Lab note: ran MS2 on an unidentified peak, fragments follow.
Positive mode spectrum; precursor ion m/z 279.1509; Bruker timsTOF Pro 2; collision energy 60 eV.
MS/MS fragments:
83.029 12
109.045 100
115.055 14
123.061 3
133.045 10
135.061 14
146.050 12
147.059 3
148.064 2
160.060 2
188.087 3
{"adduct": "[M+H]+", "formula": "C15H19FN2O2", "smiles": "CNC(=O)CC(=O)N1CCCC1Cc1ccc(F)cc1"}
